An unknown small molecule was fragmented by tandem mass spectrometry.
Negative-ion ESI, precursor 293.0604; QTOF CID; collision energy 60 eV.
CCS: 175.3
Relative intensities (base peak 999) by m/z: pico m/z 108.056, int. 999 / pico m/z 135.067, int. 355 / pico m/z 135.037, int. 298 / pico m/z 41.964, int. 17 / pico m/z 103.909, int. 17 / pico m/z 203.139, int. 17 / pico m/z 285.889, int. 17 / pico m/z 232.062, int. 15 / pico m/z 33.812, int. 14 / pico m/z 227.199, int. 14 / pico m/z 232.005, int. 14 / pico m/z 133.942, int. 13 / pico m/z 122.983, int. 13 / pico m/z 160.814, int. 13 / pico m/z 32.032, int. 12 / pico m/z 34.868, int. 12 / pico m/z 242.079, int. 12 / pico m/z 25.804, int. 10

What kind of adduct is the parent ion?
[M-H]-
Which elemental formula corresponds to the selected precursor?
C13H11ClFN4O-
Label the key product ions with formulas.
135.067 C6H7N4-, 108.056 C5H6N3-
Suggest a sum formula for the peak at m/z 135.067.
C6H7N4-
What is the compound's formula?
C13H12ClFN4O
Substructures:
amide, benzene ring, pyrrolidine, aryl fluoride, aryl chloride
Top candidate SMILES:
O=C(c1cc(Cl)ccc1F)N1CCC(c2nnc[nH]2)C1
